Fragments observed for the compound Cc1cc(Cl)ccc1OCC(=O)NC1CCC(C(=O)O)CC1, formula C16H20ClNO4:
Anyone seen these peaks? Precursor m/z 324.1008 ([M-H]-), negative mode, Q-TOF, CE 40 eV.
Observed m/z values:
s (30-100%): 141.0116 [C7H6ClO-] | m (5-30%): 124.0770 [C7H10NO-]	142.0873 [C7H12NO2-]	154.0873 [C8H12NO2-] | w (0-5%): 140.0265 [C7H7ClN-]	152.0717 [C8H10NO2-]
Collision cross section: 175.9
